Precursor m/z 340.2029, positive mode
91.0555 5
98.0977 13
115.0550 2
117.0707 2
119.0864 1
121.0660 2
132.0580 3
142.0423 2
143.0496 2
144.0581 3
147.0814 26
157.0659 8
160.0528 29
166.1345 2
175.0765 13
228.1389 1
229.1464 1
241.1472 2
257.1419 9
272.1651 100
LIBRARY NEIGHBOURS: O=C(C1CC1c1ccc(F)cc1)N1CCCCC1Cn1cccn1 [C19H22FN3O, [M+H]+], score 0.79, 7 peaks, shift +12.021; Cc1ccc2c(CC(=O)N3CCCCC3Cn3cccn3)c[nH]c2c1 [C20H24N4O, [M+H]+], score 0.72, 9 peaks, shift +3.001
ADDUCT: [M+H]+
FORMULA: C20H25N3O2
FRAGMENTS: 272.1651 C17H22NO2+; 175.0765 C11H11O2+; 160.0528 C8H6N3O+; 147.0814 C10H11O+; 98.0977 C6H12N+
DIAGNOSTIC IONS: 91.0555 = benzyl/tropylium
SMILES: COc1ccc(C2CC2C(=O)N2CCCCC2Cn2cccn2)cc1
INSTRUMENT: Bruker timsTOF Pro 2
COLLISION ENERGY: 40 eV
CCS: 188.3
